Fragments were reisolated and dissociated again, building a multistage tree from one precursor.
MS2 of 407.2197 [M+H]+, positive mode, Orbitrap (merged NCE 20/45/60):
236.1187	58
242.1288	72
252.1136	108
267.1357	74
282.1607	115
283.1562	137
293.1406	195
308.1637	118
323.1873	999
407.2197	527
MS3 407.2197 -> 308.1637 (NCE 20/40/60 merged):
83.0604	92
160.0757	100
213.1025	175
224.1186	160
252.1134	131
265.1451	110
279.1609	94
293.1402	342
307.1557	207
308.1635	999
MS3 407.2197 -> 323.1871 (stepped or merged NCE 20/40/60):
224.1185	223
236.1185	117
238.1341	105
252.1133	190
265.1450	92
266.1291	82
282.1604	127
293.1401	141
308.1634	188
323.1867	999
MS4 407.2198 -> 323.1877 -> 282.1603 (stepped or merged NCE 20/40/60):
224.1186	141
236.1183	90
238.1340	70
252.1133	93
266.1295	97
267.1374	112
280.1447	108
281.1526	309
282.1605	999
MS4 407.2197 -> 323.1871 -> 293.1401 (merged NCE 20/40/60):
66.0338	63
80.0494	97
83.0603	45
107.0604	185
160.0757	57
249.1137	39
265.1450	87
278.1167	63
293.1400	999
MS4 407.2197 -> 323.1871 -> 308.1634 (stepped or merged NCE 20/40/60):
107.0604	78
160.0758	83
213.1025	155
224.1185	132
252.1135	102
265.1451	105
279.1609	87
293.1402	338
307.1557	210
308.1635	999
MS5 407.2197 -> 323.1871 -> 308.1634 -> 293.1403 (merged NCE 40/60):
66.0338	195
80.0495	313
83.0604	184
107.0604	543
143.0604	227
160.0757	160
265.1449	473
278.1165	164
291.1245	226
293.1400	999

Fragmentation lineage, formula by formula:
C22H27N6O2+ -(C3H4N2O)-> C19H23N4O+ -(C2H3N)-> C17H20N3O+
C22H27N6O2+ -(C3H4N2O)-> C19H23N4O+ -(C2H6)-> C17H17N4O+
C22H27N6O2+ -(C3H4N2O)-> C19H23N4O+ -(CH3)-> C18H20N4O+ -(CH3)-> C17H17N4O+
FORMULA: C22H26N6O2
SMILES: c1(C)noc(C(CC)Nc2cc(C)nc3c(-c4ccc(OC)cc4C)c(C)nn23)n1
NAME: Verucerfont
